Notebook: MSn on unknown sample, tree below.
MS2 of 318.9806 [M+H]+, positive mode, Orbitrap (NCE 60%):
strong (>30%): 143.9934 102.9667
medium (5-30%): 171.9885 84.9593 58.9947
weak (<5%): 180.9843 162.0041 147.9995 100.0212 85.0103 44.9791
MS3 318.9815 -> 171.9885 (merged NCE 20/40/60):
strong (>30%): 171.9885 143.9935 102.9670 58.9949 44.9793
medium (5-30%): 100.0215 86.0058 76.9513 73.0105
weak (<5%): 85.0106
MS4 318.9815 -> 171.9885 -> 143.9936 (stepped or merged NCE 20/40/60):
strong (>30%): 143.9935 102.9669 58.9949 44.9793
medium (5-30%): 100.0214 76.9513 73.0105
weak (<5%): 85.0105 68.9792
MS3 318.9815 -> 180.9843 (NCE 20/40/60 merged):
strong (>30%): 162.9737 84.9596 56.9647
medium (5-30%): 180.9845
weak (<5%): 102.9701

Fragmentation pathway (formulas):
C9H11N4OS4+ -(C3H5N3S2)-> C6H6NOS2+ -(CO)-> C5H6NS2+
1. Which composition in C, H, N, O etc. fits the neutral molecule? C9H10N4OS4
2. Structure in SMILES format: CSc1nnc(NC(=O)CSc2nc(C)cs2)s1
